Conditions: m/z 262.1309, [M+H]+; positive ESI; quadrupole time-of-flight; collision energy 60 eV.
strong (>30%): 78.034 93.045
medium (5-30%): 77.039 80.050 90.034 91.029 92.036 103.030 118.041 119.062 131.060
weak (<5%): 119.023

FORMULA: C12H15N5O2
FRAGMENTS: 80.050 C5H6N+, 78.034 C5H4N+
RDBE: 8
SMILES: c1ccc(C(=O)N2CCOCCC2C)c2nnnn12
NAME: 5-methyl-4-{[1,2,3,4]tetrazolo[1,5-a]pyridine-8-carbonyl}-1,4-oxazepane
